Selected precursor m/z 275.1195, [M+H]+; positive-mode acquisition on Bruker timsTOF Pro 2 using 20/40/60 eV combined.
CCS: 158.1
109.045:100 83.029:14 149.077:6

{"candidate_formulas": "C15H15FN2O2 (+1.7 ppm), C9H21Cl2FN4 (-1.8 ppm), C8H12F2N8O (+7.3 ppm); 25 CHNOPSFCl formulas within 10 ppm", "formula": "C15H15FN2O2", "diagnostic_ions": "109.045 = fluorobenzyl", "name": "N-cyclopropyl-N-[(2-fluorophenyl)methyl]-5-methyl-1,2-oxazole-3-carboxamide", "smiles": "Cc1cc(C(=O)N(Cc2ccccc2F)C2CC2)no1"}
